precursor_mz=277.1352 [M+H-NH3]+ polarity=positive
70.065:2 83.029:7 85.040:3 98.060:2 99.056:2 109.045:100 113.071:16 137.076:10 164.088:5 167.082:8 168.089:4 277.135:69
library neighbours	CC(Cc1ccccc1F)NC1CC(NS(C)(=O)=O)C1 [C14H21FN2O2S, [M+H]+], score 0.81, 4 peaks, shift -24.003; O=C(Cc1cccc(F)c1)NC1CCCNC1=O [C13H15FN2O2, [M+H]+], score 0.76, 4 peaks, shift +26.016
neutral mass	293.1540
formula	C15H20FN3O2
precursor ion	C15H18FN2O2+
smiles	CC(Cc1cccc(F)c1)C(=O)NC1CCN(C(N)=O)C1
name	3-[3-(3-fluorophenyl)-2-methylpropanamido]pyrrolidine-1-carboxamide
instrument	Bruker timsTOF Pro 2
collision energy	stepped 20/40/60 eV
ccs	157.1
